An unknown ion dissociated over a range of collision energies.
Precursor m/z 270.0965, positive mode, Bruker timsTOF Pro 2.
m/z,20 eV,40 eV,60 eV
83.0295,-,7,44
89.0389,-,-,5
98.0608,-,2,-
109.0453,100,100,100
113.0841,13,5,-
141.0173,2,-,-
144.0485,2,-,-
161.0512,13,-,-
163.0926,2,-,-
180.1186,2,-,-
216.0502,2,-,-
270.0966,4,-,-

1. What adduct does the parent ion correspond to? [M+H]+
2. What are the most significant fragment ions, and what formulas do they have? 161.0512 C6H11NO2S+, 113.0841 C6H11NO+, 109.0453 C7H6F+
3. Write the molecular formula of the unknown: C13H16FNO2S
4. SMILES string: c1ccc(F)c(CS(=O)CC(=O)NCC2CC2)c1
5. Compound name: N-(cyclopropylmethyl)-2-[(2-fluorophenyl)methanesulfinyl]acetamide
